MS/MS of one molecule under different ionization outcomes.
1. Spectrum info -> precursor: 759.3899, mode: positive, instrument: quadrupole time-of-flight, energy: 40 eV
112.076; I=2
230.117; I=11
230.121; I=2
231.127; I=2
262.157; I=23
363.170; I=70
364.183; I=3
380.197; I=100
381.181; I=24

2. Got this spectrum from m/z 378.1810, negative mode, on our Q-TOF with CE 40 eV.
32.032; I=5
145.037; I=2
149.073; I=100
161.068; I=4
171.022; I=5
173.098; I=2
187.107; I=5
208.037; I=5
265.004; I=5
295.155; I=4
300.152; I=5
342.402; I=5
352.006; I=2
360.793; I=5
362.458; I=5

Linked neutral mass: 379.1913 from 759.3899 as [2M+H]+; 379.1883 from 378.1810 as [M-H]-
Empirical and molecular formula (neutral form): C22H25N3O3. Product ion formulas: from the [2M+H]+ precursor, 380.197 C22H26N3O3+; 363.170 C22H23N2O3+; 262.157 C14H20N3O2+; 230.117 C14H16NO2+. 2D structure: C1CCN(C(=O)Cc2ccccc2)CC1C(=O)Nc1cc(C(N)=O)ccc1C.
